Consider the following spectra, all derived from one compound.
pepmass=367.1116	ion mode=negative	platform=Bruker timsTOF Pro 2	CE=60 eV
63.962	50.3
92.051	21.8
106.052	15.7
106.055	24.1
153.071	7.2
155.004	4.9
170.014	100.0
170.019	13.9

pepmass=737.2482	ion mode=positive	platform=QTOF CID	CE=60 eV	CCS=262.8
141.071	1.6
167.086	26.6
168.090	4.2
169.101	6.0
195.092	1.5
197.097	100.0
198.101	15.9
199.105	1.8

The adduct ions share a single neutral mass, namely 368.1189 from 367.1116 as [M-H]-; 368.1205 from 737.2482 as [2M+H]+.
Formula: C20H20N2O3S
Fragments: from the [M-H]- precursor, 170.014 C6H6N2O2S-; 155.004 C6H5NO2S-; 92.051 C6H6N-; 63.962 O2S-
Smiles: COc1ccc(-c2ccccc2)cc1CNc1ccc(S(N)(=O)=O)cc1
